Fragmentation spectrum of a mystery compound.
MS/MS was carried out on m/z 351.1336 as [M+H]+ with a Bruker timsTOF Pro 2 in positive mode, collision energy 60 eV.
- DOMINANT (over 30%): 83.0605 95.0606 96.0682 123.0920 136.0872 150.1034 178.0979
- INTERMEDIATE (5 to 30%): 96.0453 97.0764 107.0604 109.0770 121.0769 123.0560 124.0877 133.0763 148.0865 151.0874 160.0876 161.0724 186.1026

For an [M+H]+ ion, the uncharged species has mass 351.1336 - 1.0073 = 350.1263 Da.
Mass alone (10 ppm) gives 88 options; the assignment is C15H19ClN6O2, error +1.5 ppm, RDBE 9.
Diagnostic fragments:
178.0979 C9H12N3O+, loss of C6H8ClN3O
150.1034 C8H12N3+, loss of C7H8ClN3O2
136.0872 C7H10N3+, loss of C8H10ClN3O2
123.0920 C7H11N2+, loss of C8H9ClN4O2
96.0682 C5H8N2+, loss of C10H12ClN4O2
95.0606 C5H7N2+, loss of C10H13ClN4O2
83.0605 C4H7N2+, loss of C11H13ClN4O2
Structural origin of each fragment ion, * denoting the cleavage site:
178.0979 *C1CCC(=O)NC1c1nccn1C
83.0605 *c1nccn1C
The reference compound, Cn1ccnc1C1NC(=O)CCC1NC(=O)CCn1cc(Cl)cn1, has the formula C15H19ClN6O2.
